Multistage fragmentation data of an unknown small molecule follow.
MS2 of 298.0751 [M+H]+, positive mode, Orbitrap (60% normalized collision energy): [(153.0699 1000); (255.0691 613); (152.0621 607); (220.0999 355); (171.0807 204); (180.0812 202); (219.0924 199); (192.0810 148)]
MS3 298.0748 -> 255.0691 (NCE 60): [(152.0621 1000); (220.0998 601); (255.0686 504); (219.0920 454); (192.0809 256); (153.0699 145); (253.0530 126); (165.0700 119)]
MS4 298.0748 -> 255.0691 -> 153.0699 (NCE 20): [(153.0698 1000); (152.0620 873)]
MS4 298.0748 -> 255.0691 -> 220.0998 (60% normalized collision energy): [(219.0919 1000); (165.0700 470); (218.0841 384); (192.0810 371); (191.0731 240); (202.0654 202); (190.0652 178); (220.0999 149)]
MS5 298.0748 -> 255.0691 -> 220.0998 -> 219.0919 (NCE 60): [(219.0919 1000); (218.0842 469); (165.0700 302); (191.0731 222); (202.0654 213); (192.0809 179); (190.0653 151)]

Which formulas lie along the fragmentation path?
C16H13ClN3O+ -(CHNO)-> C15H12ClN2+ -(C3H3ClN2)-> C12H9+
C16H13ClN3O+ -(CHNO)-> C15H12ClN2+ -(Cl)-> C15H12N2+ -(H)-> C15H11N2+
Elemental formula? C16H12ClN3O. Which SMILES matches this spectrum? Nc1nc(=O)n(-c2cccc(-c3ccccc3)c2)cc1Cl.
